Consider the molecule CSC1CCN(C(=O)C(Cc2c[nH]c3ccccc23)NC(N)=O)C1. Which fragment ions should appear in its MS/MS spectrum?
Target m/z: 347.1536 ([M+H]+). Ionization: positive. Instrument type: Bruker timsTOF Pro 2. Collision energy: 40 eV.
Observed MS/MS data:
tall, 30-100%: 118.069 [C5H12NS+] 132.081 [C9H10N+] 159.092 [C10H11N2+] 170.061 [C11H8NO+] | medium, 5-30%: 101.042 [C5H9S+] 116.053 [C5H10NS+] 130.065 [C9H8N+] 142.066 [C10H8N+] 144.048 [C6H10NOS+] 167.061 [C11H7N2+] 169.077 [C11H9N2+] 185.071 [C11H9N2O+] 187.087 [C11H11N2O+] | short, 0-5%: 115.054 [C9H7+] 144.081 [C10H10N+] 202.098 [C11H12N3O+] 259.126 [C15H19N2S+]
